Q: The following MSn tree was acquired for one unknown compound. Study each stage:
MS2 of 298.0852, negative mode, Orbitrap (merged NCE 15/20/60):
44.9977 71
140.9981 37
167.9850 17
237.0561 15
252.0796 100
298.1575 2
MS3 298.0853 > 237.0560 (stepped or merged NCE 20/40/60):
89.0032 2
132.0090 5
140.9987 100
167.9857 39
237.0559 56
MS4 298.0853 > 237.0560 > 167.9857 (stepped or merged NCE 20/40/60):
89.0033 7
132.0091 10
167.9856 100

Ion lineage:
C14H17ClNO4- -(C2H5O2)-> C12H12ClNO2- -(C5H9)-> C7H3ClNO2-
1. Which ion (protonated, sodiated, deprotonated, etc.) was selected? [M+HCOO]-
2. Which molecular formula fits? C13H16ClNO2
3. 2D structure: COc1ccc(NC(=O)C2CC2(C)C)cc1Cl
